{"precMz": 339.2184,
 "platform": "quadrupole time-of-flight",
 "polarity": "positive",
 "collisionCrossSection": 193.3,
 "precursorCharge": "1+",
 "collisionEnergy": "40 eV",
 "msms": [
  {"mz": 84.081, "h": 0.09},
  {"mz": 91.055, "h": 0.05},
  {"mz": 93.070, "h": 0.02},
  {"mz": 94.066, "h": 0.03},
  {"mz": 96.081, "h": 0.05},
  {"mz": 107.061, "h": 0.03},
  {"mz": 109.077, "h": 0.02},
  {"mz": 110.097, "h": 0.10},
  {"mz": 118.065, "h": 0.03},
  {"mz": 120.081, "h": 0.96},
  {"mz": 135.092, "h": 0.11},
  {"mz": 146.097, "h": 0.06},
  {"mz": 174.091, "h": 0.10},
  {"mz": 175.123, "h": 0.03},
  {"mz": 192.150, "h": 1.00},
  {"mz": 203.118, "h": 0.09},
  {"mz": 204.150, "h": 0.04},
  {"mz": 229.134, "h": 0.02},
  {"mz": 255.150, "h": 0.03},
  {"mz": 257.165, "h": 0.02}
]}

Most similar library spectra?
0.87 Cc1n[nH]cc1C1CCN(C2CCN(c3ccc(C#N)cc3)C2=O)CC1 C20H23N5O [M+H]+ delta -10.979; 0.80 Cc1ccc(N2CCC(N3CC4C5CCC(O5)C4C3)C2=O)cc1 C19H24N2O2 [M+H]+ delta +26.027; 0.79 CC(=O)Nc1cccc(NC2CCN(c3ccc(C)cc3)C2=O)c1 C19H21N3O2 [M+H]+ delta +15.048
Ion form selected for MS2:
[M+H]+
Calc. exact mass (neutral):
338.2107
Top-ranked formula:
C20H26N4O
Peak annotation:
192.150 C11H18N3+; 174.091 C11H12NO+; 135.092 C8H11N2+; 120.081 C8H10N+; 110.097 C7H12N+
Inferred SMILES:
Cc1ccc(N2CCC(N3CCC(c4c[nH]nc4C)CC3)C2=O)cc1
